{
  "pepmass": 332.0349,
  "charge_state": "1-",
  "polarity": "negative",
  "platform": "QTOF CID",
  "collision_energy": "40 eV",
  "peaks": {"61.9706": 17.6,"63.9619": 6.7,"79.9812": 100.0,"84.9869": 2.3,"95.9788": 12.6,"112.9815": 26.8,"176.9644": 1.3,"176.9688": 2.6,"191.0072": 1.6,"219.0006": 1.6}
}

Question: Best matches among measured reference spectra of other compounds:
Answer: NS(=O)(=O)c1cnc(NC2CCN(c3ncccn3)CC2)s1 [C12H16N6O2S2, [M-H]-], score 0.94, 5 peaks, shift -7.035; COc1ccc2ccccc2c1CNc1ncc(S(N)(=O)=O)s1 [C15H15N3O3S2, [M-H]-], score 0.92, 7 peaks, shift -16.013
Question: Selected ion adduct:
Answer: [M-H]-
Question: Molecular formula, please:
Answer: C12H13F2N3O2S2
Question: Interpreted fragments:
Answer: 95.9788 C3N2S-; 79.9812 H2NO2S-; 63.9619 O2S-; 61.9706 NOS-
Question: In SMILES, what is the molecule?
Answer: C(C)C(Nc1ncc(S(N)(=O)=O)s1)c1cc(F)ccc1F
